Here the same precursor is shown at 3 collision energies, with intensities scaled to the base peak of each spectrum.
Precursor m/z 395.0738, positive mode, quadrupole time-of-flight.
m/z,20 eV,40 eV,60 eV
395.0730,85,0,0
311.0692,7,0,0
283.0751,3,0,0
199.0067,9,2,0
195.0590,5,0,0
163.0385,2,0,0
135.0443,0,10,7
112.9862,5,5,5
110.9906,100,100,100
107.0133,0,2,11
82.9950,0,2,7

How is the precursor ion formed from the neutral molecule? [M+H]+. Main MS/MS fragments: 135.0443 C8H7O2+; 110.9906 C5H3OS+; 107.0133 C6H3O2+. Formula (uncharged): C17H18N2O5S2. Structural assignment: O=C(c1cccs1)N1CCN(S(=O)(=O)c2ccc3c(c2)OCCO3)CC1.
